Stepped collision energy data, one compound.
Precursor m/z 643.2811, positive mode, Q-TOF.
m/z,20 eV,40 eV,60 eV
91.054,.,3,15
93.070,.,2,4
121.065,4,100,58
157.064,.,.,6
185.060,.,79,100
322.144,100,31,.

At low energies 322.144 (C20H20NO3+) dominates the spectrum; 185.060 (C12H9O2+) does so at high energies.
1. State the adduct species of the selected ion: [2M+H]+
2. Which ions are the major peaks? 322.144 C20H20NO3+, 185.060 C12H9O2+, 121.065 C8H9O+, 91.054 C7H7+
3. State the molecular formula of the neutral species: C20H19NO3
4. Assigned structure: COc1ccc2cc(C(=O)NCc3ccccc3OC)ccc2c1
